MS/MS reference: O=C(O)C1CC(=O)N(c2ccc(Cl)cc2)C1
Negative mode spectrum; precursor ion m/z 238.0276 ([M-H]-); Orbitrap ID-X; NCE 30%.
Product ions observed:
**over 30%** 99.0083 [C4H3O3-] 126.0110 [C6H5ClN-] 194.0371 [C10H9ClNO-]
**5 to 30%** 55.0184 [C3H3O-] 67.0184 [C4H3O-] 151.9902 [C7H3ClNO-] 208.0163 [C10H7ClNO2-]
**up to 5%** 238.0268 [C11H9ClNO3-]
